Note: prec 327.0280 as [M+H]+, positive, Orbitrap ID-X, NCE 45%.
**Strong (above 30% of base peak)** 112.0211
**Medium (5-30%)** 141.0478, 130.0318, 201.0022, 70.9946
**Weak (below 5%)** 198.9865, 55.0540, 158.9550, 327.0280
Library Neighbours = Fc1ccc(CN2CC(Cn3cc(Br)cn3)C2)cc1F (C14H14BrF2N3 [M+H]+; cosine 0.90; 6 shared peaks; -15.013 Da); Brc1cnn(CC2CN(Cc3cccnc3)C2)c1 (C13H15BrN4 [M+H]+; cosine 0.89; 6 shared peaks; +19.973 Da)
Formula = C12H15BrN4S
Fragments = 201.0022 C7H10BrN2+; 198.9865 C7H8BrN2+; 141.0478 C6H9N2S+; 112.0211 C5H6NS+
Name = 4-({3-[(4-bromo-1H-pyrazol-1-yl)methyl]azetidin-1-yl}methyl)-2-methyl-1,3-thiazole
Smiles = n1c(CN2CC(Cn3cc(Br)cn3)C2)csc1C
